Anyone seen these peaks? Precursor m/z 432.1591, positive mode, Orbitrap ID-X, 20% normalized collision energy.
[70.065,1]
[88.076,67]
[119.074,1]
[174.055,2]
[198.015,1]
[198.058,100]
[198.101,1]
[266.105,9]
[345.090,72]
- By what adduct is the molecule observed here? [M+H]+
- Molecular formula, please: C21H25N3O5S
- Key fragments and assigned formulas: 345.090 C17H17N2O4S+, 198.058 C9H12NO2S+, 88.076 C4H10NO+
- Tentative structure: CC(C(=O)Nc1ccccc1C(=O)N1CCOCC1)N(c1ccccc1)S(C)(=O)=O
